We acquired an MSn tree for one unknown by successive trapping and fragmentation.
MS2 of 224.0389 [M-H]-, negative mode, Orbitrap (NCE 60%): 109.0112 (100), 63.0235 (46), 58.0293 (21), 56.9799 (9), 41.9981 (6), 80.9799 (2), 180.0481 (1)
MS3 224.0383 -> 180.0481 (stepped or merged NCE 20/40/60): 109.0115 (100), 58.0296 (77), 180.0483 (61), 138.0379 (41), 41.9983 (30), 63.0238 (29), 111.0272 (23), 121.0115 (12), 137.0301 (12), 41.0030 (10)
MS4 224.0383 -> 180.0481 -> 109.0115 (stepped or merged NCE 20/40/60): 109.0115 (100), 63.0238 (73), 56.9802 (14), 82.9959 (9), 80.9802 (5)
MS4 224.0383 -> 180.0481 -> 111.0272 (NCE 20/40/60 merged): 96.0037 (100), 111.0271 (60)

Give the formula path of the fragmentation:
C10H10NO3S- -(CO2)-> C9H10NOS- -(C3H5NO)-> C6H5S-
C10H10NO3S- -(CO2)-> C9H10NOS- -(C3H3NO)-> C6H7S-
FORMULA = C10H11NO3S
SMILES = C(C)(=O)N1CCc2sc(C(=O)O)cc2C1
